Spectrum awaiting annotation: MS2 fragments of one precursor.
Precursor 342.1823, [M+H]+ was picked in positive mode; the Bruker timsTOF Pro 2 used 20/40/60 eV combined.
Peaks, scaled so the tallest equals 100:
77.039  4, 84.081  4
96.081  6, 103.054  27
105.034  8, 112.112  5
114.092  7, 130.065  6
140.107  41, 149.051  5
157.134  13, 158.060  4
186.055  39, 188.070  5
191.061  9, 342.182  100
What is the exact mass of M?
341.1739
Q: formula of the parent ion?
C19H24N3O3+
Propose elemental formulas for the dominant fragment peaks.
191.061 C13H7N2+, 186.055 C11H8NO2+, 157.134 C8H17N2O+, 140.107 C8H14NO+, 114.092 C6H12NO+
Which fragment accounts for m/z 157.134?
C8H17N2O+
From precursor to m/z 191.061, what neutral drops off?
C6H17NO3
Diagnostic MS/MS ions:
77.039 = phenyl
Formula:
C19H23N3O3
How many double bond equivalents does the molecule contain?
10
Does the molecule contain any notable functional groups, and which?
amide, tertiary amine, benzene ring, morpholine, pyrrolidine
Structure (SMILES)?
O=C(Cc1coc(-c2ccccc2)n1)NCC1CN2CCCC2CO1
